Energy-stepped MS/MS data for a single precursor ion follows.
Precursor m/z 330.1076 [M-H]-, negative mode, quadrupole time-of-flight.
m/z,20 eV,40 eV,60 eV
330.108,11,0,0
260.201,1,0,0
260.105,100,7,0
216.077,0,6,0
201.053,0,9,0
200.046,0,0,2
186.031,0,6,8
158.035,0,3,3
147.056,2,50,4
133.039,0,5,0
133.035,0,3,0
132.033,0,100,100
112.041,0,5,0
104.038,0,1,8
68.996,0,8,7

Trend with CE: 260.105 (C13H14N3O3-) dominant early, 132.033 (C7H4N2O-) dominant late.
{"fragments": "260.105 C13H14N3O3-; 147.056 C8H7N2O-; 132.033 C7H4N2O-", "formula": "C14H16F3N3O3", "smiles": "COc1ccn2c(C(=O)NC(C)(C)C(O)C(F)(F)F)cnc2c1"}
